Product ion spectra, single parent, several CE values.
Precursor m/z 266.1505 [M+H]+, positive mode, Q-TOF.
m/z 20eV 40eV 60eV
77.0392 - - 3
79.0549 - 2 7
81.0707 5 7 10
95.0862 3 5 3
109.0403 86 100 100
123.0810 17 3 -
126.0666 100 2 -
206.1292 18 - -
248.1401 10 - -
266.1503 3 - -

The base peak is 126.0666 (C5H8N3O+) when the collision energy is low and 109.0403 (C5H5N2O+) when it is high.
Fragments	248.1401 C13H18N3O2+; 206.1292 C11H16N3O+; 126.0666 C5H8N3O+; 123.0810 C8H11O+; 109.0403 C5H5N2O+; 81.0707 C6H9+
Formula	C13H19N3O3
Smiles	Cc1cc(C(=O)NC2(CC(=O)O)CCCCC2)n[nH]1
